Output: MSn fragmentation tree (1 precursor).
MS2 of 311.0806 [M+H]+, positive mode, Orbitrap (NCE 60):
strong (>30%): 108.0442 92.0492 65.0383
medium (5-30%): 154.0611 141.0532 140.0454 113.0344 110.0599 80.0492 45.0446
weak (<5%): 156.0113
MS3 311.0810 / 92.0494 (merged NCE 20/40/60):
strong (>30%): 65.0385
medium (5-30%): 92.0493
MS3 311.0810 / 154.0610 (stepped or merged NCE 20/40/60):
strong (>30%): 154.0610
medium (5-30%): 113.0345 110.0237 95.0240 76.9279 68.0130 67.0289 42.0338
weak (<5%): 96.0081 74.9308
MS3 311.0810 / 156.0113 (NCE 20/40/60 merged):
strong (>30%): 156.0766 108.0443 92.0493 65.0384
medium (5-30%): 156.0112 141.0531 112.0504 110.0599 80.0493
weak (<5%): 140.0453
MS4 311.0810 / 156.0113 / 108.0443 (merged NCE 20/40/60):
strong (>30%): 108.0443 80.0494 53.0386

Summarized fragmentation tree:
C12H15N4O4S+, minus C6H9N3O4S gives C6H6N+
C12H15N4O4S+, minus C6H7NO2S gives C6H8N3O2+
C12H15N4O4S+, minus C6H9N3O2 gives C6H6NO2S+, minus OS gives C6H6NO+
formula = C12H14N4O4S
smiles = COc1ncnc(NS(=O)(=O)c2ccc(N)cc2)c1OC
name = Sulfadoxine
